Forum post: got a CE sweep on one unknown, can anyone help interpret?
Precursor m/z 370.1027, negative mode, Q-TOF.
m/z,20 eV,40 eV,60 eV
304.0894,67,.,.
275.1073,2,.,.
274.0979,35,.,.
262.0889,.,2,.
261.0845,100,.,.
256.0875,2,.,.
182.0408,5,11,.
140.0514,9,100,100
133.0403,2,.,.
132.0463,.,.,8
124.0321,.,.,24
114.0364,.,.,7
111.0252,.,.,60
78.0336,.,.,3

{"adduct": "[M+HCOO]-", "formula": "C15H14F3N3O2", "smiles": "O=C(NCc1ccncc1)NCc1c(F)cccc1OC(F)F"}
